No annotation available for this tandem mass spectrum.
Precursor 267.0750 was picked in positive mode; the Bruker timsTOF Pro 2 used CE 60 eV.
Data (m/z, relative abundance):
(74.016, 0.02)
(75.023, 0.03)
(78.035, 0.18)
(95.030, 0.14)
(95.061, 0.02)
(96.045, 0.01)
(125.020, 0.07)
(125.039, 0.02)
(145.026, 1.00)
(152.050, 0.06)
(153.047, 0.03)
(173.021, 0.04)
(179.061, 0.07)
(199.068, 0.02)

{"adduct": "[M+H]+", "precursor_ion": "C13H10F3N2O+", "formula": "C13H9F3N2O", "groups": "amide, benzene ring, pyridine, trifluoromethyl", "smiles": "O=C(Nc1cccnc1)c1ccccc1C(F)(F)F"}
